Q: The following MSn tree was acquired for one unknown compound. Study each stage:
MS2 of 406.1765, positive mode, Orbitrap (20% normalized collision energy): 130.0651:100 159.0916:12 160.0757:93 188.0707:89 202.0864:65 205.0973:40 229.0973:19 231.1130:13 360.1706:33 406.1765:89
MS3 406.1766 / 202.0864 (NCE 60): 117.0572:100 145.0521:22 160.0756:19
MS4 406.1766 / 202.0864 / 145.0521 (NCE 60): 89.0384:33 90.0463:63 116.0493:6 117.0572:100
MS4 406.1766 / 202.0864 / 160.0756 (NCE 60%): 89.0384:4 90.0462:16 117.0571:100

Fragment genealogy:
C23H24N3O4+, minus C11H12N2O2 gives C12H12NO2+, minus C3H5O gives C9H7NO+
C23H24N3O4+, minus C11H12N2O2 gives C12H12NO2+, minus C2H2O gives C10H10NO+
adduct: [M+H]+
formula: C23H23N3O4
smiles: COc1ccc2c(ccn2CCC(=O)NC(Cc2c[nH]c3ccccc23)C(=O)O)c1
